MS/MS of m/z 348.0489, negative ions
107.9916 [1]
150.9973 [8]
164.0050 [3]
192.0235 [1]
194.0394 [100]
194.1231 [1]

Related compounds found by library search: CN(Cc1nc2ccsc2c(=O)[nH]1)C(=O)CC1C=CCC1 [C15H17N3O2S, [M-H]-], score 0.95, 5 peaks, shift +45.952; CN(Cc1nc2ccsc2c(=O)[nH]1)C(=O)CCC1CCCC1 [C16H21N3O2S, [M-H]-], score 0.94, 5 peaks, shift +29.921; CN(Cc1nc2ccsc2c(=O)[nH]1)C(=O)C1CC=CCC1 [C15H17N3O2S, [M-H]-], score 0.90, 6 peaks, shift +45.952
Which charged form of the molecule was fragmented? [M-H]-
Empirical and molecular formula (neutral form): C15H15N3O3S2
Identify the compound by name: N-methyl-N-({4-oxo-3H,4H-thieno[3,2-d]pyrimidin-2-yl}methyl)-1-phenylmethanesulfonamide
Structural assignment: CN(Cc1nc2ccsc2c(=O)[nH]1)S(=O)(=O)Cc1ccccc1
Which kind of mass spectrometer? Bruker timsTOF Pro 2
Energy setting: 40 eV
Collision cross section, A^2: 173.6
